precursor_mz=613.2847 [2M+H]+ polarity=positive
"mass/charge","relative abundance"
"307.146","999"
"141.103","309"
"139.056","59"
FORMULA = C16H19FN2O3
GROUPS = amide, lactam, methoxy, benzene ring, piperidine, aryl fluoride
SMILES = c1cc(CC(=O)N2CCCC3C(=O)NCC32)cc(F)c1OC
INSTRUMENT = Bruker timsTOF Pro 2
COLLISION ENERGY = 40 eV
CCS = 234.3
